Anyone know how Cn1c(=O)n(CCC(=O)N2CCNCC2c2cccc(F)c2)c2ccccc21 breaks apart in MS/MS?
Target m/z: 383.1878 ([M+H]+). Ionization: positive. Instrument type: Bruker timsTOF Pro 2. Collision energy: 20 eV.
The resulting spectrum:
203.0821  999 / 383.1886  379 / 161.0713  93
Collision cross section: 189.9
